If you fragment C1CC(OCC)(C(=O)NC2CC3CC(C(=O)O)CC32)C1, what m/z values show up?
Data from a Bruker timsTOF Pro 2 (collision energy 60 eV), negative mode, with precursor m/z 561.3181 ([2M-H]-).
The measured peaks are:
97.030:204
168.104:162
180.102:88
190.124:149
208.132:79
236.166:124
252.125:103
280.156:999
CCS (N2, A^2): 239.2
